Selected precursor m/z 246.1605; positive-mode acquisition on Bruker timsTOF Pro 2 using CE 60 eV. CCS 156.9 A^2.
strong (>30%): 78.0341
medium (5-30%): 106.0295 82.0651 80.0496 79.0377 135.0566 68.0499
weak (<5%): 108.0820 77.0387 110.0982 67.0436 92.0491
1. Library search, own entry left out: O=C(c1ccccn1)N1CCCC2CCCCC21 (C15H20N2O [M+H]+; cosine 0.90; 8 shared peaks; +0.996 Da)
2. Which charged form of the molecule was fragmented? [M+H]+
3. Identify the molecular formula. C14H19N3O
4. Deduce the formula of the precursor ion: C14H20N3O+
5. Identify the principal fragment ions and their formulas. 135.0566 C7H7N2O+; 106.0295 C6H4NO+; 82.0651 C5H8N+; 80.0496 C5H6N+; 78.0341 C5H4N+
6. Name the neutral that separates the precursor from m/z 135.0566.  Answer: C7H13N
7. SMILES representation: O=C(NCC1CCN(C2CC2)C1)c1ccncc1
8. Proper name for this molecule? N-[(1-cyclopropylpyrrolidin-3-yl)methyl]pyridine-4-carboxamide
